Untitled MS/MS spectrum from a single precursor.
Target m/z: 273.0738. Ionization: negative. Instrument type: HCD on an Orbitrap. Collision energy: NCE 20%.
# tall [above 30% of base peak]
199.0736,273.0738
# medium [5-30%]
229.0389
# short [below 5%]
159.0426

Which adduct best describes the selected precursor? [M-H]-
Write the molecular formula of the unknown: C13H13F3O3
Best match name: 3-{[4-(trifluoromethyl)phenyl]methyl}oxolane-3-carboxylic acid
Structure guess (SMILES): O=C(O)C1(Cc2ccc(C(F)(F)F)cc2)CCOC1
